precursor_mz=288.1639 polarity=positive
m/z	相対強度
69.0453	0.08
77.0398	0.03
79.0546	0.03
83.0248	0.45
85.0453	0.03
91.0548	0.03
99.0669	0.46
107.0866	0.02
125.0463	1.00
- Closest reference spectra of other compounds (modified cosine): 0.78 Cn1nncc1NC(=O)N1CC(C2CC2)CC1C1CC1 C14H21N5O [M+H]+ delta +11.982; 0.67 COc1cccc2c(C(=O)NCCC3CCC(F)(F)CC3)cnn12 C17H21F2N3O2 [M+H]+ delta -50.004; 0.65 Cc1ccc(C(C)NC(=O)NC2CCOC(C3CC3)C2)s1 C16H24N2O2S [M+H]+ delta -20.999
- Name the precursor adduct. [M+H]+
- Mass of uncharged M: 287.1558
- Which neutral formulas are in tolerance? C14H23ClFN3 (+0.6 ppm), C12H19F2N5O (+3.0 ppm), C15H18FN5 (+7.0 ppm), C11H23F2NO5 (+7.6 ppm), C11H21N5O4 (-9.5 ppm); 12 CHNOPSFCl formulas within 10 ppm
- What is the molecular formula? C12H19F2N5O
- Looking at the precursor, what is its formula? C12H20F2N5O+
- Major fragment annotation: 125.0463 C4H5N4O+; 99.0669 C3H7N4+; 83.0248 C3H3N2O+
- Annotation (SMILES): Cn1nncc1NC(=O)NCCC1CCC(F)(F)CC1
- Instrument: Bruker timsTOF Pro 2
- Collision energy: 60 eV
- CCS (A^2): 173.7
